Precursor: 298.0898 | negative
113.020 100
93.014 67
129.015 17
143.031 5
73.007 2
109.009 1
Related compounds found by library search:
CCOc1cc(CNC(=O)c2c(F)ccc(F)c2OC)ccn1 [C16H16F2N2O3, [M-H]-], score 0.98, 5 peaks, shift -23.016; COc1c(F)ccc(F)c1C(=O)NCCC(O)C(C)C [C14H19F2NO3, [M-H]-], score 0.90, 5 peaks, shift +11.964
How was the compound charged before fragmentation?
[M-H]-
Exact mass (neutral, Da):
299.0969
Formula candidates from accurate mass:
C14H15F2NO4 (+0.5 ppm), C10H20ClFN3O2P (+1.7 ppm), C17H17NO2S (-3.1 ppm), C11H16F3NO5 (-3.3 ppm), C11H22ClNO4S (+4.2 ppm); 38 CHNOPSFCl formulas within 10 ppm
Empirical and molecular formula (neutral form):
C14H15F2NO4
Sum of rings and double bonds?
7
Does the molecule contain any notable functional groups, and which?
carboxylic acid; amide; methoxy; benzene ring; pyrrolidine; aryl fluoride
Can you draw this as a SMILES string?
COc1c(F)ccc(F)c1C(=O)N1CCCC1CC(=O)O
Identity:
2-[1-(3,6-difluoro-2-methoxybenzoyl)pyrrolidin-2-yl]acetic acid
Instrument:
Bruker timsTOF Pro 2
Which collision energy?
40 eV
Collision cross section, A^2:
174.6
